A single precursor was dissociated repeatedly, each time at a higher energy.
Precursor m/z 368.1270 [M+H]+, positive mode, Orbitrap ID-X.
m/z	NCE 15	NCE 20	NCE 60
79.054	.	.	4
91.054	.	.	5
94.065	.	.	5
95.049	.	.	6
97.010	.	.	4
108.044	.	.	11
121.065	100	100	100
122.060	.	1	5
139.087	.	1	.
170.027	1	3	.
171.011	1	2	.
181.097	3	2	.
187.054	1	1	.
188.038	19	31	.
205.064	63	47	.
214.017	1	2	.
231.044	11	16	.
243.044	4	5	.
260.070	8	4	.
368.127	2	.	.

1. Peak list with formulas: 231.044 C8H11N2O4S+; 205.064 C7H13N2O3S+; 188.038 C7H10NO3S+; 121.065 C8H9O+; 108.044 C6H6NO+
2. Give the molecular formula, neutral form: C16H21N3O5S
3. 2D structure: COc1ccc(CNC(=O)N2CC3(C2)C(C(N)=O)CCS3(=O)=O)cc1
